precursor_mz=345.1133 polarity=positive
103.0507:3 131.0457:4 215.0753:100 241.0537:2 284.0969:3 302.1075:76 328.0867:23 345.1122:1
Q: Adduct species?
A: [M+H]+
Q: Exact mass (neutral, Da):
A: 344.1051
Q: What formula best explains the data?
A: C14H18ClFN4O3
Q: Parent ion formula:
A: C14H19ClFN4O3+
Q: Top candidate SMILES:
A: c1cc(F)cc(Cl)c1N1CCN(C(=O)C(CO)NC(N)=O)CC1
Q: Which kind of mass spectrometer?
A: Bruker timsTOF Pro 2
Q: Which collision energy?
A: 20 eV
Q: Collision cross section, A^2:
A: 171.7
